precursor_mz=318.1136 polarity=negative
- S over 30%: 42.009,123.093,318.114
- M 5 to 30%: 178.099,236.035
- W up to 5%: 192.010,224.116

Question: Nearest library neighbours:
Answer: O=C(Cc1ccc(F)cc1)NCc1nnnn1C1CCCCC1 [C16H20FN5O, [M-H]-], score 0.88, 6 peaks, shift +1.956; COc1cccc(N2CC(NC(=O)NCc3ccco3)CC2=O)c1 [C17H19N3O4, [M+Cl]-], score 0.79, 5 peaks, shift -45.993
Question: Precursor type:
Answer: [M-H]-
Question: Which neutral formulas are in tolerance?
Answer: C12H18F5NO3 (+0.6 ppm), C12H21N3O5S (+2.1 ppm), C15H18ClN5O (+2.8 ppm), C10H23FNO7P (+3.9 ppm), C13H14FN7O2 (+4.9 ppm); 25 CHNOPSFCl formulas within 5 ppm
Question: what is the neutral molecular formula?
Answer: C15H18ClN5O
Question: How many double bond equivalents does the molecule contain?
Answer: 9
Question: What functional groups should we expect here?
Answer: amide, benzene ring, aryl chloride
Question: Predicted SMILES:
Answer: n1(C2CCCCC2)nnnc1CNC(=O)c1ccccc1Cl
Question: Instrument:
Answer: Orbitrap ID-X
Question: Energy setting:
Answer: NCE 30
